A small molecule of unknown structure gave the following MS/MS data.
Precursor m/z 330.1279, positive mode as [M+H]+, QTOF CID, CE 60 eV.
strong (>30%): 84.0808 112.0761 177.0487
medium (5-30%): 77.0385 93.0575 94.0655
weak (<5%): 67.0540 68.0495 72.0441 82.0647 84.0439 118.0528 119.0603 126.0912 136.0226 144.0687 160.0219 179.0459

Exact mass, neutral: 329.1198
Precursor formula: C17H20N3O2S+
What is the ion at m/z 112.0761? C6H10NO+
Anything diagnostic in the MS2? 84.0808 = tetrahydropyridinium (piperidine type), 77.0385 = phenyl
Deduce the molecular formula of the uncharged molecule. C17H19N3O2S
Total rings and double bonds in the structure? 10
What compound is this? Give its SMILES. CC(=O)N1CCC(C(=O)Nc2cccc(-c3nccs3)c2)CC1
